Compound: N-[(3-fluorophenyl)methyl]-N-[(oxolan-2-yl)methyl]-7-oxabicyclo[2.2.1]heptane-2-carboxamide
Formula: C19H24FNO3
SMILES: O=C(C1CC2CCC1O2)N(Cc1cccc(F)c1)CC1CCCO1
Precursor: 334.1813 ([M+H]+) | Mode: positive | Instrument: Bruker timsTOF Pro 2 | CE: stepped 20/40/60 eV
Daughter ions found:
(210.1293 999)  (109.0455 857)  (334.1814 735)  (79.0545 213)  (81.0337 136)  (77.0388 94)  (97.0654 72)  (125.0604 54)  (83.0295 49)  (85.0653 32)  (83.0495 23)  (67.0547 20)
